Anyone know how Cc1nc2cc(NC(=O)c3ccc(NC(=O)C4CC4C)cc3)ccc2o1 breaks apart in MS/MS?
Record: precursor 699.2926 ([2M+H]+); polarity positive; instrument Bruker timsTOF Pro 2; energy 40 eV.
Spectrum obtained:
dominant (above 30% of base peak): 350.1515 [C20H20N3O3+]. intermediate (5-30%): 120.0456 [C7H6NO+]; 268.1090 [C15H14N3O2+]. minor (below 5%): 202.0847 [C12H12NO2+].
CCS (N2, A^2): 269.2
